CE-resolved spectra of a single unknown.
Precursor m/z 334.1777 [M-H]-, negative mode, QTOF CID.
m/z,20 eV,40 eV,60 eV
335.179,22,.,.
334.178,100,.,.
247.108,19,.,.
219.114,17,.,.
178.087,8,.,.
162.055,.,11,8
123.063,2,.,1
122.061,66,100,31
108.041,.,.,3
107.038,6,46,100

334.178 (C17H24N3O4-) is most intense at low collision energy but is overtaken by 107.038 (C6H5NO-) at high collision energy.
- Note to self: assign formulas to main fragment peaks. 247.108 C13H15N2O3-; 219.114 C12H15N2O2-; 162.055 C9H8NO2-; 122.061 C7H8NO-; 107.038 C6H5NO-
- Which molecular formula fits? C17H25N3O4
- Translate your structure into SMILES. COc1cccc(NC(=O)C(C)N(C)CC(=O)N2CCOCC2)c1
- Record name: N-(3-methoxyphenyl)-2-{methyl[2-(morpholin-4-yl)-2-oxoethyl]amino}propanamide
